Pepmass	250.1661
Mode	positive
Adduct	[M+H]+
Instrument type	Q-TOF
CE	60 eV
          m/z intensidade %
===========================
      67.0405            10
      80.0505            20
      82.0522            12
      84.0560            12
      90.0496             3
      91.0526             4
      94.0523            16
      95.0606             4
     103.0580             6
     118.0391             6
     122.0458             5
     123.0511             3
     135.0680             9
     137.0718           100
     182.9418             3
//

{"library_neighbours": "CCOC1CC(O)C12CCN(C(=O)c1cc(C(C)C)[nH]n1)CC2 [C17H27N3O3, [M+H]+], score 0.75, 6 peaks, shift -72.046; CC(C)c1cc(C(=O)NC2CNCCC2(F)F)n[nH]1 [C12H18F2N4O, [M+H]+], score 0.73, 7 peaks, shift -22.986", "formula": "C12H19N5O", "smiles": "CC(C)c1cc(-c2nc(C(N)C(C)C)no2)n[nH]1"}
